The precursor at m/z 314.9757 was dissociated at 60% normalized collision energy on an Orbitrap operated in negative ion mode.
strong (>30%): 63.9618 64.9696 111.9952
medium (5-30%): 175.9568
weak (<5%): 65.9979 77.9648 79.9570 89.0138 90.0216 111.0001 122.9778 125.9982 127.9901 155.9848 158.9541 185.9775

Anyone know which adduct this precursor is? [M-H]-. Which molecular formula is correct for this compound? C12H10Cl2N2O2S. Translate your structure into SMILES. O=S(=O)(NCc1ccc(Cl)cc1)c1ccc(Cl)nc1.
